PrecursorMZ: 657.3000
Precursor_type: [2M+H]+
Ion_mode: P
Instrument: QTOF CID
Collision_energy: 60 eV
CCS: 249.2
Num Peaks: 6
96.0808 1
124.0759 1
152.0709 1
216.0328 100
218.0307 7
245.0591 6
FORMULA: C15H24N2O4S
FRAGMENTS: 245.0591 C9H13N2O4S+, 216.0328 C8H10NO4S+
SMILES: Cc1oc(S(=O)(=O)N(C)C)cc1C(=O)N1CC(C)(C)C1(C)C
